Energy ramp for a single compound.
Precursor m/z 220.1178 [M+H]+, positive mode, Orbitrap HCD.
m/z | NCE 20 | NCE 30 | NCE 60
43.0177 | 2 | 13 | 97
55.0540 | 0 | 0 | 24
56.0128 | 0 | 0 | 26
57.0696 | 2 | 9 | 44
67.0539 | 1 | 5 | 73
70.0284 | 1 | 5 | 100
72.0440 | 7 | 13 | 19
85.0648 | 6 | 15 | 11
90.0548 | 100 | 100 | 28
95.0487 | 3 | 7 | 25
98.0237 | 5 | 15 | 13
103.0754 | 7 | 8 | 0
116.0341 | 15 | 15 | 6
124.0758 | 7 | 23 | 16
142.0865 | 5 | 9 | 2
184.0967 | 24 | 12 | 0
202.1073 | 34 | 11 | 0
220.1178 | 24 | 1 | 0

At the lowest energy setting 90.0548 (C3H8NO2+) is the base peak; at the highest, 70.0284 (C3H4NO+) is.
Write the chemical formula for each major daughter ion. 202.1073 C9H16NO4+, 184.0967 C9H14NO3+, 124.0758 C7H10NO+, 116.0341 C4H6NO3+, 98.0237 C4H4NO2+, 95.0487 C6H7O+, 90.0548 C3H8NO2+, 85.0648 C5H9O+
Molecular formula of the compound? C9H17NO5
Molecule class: Organooxygen compounds / Alcohols and polyols
SMILES: CC(C)(CO)C(O)C(=O)NCCC(=O)O
Identify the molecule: pantothenic acid
